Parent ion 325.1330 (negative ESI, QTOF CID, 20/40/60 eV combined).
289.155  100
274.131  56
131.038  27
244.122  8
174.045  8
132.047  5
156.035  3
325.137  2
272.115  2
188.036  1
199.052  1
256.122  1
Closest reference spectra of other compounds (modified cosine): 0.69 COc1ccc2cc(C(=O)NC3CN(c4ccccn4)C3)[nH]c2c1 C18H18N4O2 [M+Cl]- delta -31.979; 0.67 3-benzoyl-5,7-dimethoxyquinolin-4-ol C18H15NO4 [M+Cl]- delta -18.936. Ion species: [M+Cl]-. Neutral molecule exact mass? 290.1630. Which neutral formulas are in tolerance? C16H22N2O3 (+1.9 ppm), C13H23FN2O4 (-2.0 ppm), C11H23ClN6O (+4.9 ppm); 14 CHNOPSFCl formulas within 10 ppm. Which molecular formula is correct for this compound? C16H22N2O3. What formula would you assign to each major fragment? 289.155 C16H21N2O3-, 274.131 C15H18N2O3-, 244.122 C14H16N2O2-. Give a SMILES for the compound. CCCC(C)(CO)NC(=O)c1cc2cc(OC)ccc2[nH]1. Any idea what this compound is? N-(1-hydroxy-2-methylpentan-2-yl)-5-methoxy-1H-indole-2-carboxamide.
